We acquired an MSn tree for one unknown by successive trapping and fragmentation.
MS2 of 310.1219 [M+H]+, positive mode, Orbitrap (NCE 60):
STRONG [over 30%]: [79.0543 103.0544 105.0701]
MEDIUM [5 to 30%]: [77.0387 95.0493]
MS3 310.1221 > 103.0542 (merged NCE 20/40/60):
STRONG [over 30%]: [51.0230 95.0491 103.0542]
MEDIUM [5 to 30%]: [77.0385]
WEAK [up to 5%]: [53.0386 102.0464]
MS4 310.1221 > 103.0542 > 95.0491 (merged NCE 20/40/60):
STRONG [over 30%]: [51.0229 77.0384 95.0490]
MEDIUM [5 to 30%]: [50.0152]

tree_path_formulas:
C14H20N3O3S+ -(C6H13N3O3S)-> C8H7+
Q: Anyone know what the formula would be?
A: C14H19N3O3S
Q: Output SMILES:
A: CCc1ccccc1S(=O)(=O)Nc1nnc(C(C)(C)C)o1
